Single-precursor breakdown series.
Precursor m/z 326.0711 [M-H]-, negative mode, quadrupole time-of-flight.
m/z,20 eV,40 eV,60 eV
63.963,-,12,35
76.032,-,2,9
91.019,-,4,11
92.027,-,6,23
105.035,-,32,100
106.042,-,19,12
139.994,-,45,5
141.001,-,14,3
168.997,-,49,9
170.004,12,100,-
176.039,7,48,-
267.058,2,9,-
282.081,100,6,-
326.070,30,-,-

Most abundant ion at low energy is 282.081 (C13H16NO4S-); at high energy it is 105.035 (C7H5O-).
Question: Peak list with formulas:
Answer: 282.081 C13H16NO4S-; 176.039 C6H10NO3S-; 170.004 C7H6O3S-; 168.997 C7H5O3S-; 141.001 C6H5O2S-; 139.994 C6H4O2S-; 106.042 C7H6O-; 105.035 C7H5O-
Question: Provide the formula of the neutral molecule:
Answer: C14H17NO6S
Question: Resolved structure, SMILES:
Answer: COc1cc(C(=O)O)ccc1S(=O)(=O)N(C1CC1)C1COC1
